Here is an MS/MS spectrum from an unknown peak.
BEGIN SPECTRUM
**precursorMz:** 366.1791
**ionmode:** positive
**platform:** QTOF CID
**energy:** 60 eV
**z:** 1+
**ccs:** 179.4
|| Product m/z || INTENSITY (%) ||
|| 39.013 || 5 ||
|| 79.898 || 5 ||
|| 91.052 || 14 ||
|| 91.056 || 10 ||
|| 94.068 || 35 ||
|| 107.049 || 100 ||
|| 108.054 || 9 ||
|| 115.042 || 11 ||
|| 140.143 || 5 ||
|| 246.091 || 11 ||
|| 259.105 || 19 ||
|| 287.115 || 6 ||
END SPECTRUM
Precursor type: [M+Na]+. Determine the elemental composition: C19H25N3O3. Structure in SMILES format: CCOc1ccc(CCC2CCN(C(=O)c3noc(C)n3)CC2)cc1. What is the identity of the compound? 4-[2-(4-ethoxyphenyl)ethyl]-1-(5-methyl-1,2,4-oxadiazole-3-carbonyl)piperidine.
